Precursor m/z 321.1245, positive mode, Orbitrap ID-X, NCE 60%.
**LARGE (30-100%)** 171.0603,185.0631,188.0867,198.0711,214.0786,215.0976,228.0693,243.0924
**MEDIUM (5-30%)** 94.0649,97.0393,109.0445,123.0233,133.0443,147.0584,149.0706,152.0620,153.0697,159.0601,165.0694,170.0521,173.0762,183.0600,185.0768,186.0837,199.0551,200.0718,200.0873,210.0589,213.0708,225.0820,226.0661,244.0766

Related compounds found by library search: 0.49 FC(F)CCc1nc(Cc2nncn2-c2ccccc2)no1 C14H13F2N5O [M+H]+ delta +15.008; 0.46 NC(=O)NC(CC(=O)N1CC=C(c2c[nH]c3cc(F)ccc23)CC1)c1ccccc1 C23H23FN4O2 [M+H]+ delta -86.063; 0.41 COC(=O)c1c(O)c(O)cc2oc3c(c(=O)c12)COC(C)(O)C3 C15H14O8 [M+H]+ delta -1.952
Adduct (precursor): [M+H]+
Formulas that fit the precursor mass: C16H17FN2O4 (0.0 ppm), C9H17FN8O2S (-2.2 ppm), C12H21F4O3P (+2.4 ppm), C9H23ClFN4O3P (-2.5 ppm), C19H16F4 (-5.0 ppm); 29 CHNOPSFCl formulas within 5 ppm
MolecularFormula: C16H17FN2O4
Major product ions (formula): 243.0924 C14H12FN2O+; 228.0693 C13H9FN2O+; 226.0661 C14H9FNO+; 215.0976 C13H12FN2+; 173.0762 C12H10F+
Key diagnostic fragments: 109.0445 = fluorobenzyl
Anyone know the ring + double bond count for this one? 9
Which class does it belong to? Halobenzenes
Structure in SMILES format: COC(=O)C1C(c2cccc(F)c2)c2c([nH][nH]c2=O)CC1(C)O
What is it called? methyl 4-(3-fluorophenyl)-3,6-dihydroxy-6-methyl-4,5,6,7-tetrahydro-1H-indazole-5-carboxylate
